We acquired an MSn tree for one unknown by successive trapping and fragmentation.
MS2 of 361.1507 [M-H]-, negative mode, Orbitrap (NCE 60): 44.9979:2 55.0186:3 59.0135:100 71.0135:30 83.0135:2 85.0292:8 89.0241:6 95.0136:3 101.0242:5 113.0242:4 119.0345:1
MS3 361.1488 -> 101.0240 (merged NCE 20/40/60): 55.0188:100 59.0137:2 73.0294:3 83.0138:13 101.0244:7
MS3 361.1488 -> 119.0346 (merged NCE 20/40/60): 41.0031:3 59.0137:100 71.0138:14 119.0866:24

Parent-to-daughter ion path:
C16H25O9- -(C12H20O6)-> C4H5O3-
C16H25O9- -(C12H18O5)-> C4H7O4-
1. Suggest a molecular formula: C16H26O9
2. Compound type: Prenol lipids / Terpene glycosides
3. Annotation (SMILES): CC1=C(COC2OC(CO)C(O)C(O)C2O)C(C(CO)C(=O)O)CC1
